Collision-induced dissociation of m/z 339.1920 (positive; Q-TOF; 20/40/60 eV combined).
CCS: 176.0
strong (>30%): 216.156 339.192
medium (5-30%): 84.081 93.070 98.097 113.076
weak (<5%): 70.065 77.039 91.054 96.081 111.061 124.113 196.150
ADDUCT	[M+H]+
FORMULA	C15H28F2N2O2S
SMILES	CCS(=O)(=O)N(C)C1CCN(CC2CCC(F)(F)CC2)CC1
